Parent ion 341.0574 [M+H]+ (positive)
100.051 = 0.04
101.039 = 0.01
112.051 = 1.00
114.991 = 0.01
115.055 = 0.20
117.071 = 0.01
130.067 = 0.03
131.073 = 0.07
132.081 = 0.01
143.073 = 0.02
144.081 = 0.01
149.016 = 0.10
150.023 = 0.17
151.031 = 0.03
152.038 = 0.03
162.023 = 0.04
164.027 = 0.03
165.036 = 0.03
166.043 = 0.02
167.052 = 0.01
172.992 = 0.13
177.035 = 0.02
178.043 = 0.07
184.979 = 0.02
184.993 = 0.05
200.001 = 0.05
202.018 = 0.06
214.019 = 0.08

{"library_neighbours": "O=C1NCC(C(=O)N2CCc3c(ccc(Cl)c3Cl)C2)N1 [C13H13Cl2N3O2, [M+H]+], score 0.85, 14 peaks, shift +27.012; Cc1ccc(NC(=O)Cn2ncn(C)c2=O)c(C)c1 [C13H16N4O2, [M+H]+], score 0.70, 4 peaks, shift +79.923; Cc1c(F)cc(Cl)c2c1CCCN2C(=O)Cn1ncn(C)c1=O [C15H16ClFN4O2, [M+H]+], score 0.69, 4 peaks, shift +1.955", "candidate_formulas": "C10H9FN8O3S (-0.3 ppm), C14H14Cl2N4O2 (+2.2 ppm), C12H12N4O6S (+7.0 ppm); 127 CHNOPSFCl formulas within 10 ppm", "formula": "C14H14Cl2N4O2", "fragments": "172.992 C8H7Cl2+; 150.023 C9H7Cl+; 149.016 C9H6Cl+; 115.055 C9H7+; 112.051 C4H6N3O+", "groups": "amide; benzene ring; aryl chloride", "smiles": "Cn1cnn(CC(=O)N2CCc3c(Cl)cc(Cl)cc3C2)c1=O", "name": "1-[2-(5,7-dichloro-1,2,3,4-tetrahydroisoquinolin-2-yl)-2-oxoethyl]-4-methyl-4,5-dihydro-1H-1,2,4-triazol-5-one", "instrument": "Bruker timsTOF Pro 2", "collision_energy": "60 eV", "ccs": "177.7"}
